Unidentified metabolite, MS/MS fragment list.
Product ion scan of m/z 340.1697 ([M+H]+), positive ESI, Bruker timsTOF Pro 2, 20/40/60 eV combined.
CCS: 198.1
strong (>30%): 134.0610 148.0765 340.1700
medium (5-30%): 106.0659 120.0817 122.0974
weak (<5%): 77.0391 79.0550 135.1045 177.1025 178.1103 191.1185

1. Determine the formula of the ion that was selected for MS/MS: C16H26N3O3S+
2. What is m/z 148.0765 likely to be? C9H10NO+
3. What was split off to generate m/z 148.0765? C7H16N2O2S
4. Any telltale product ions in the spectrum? 77.0391 = phenyl
5. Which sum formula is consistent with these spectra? C16H25N3O3S
6. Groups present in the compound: amide; aniline nitrogen; sulfonamide; benzene ring
7. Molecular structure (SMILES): CN(C)c1ccc(C(=O)NCCS(=O)(=O)NCC2CCC2)cc1
